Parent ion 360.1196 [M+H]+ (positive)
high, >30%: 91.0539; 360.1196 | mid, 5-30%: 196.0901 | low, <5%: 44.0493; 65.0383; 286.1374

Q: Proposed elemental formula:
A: C18H21N3OS2
Q: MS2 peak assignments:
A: 196.0901 C9H14N3S+, 91.0539 C7H7+
Q: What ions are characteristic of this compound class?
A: 91.0539 = benzyl/tropylium
Q: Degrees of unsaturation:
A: 10
Q: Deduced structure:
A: O=C(CSCc1ccccc1)N1CC2CN(c3nccs3)CC2C1
Q: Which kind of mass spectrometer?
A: Orbitrap ID-X
Q: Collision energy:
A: merged NCE 20/45/60
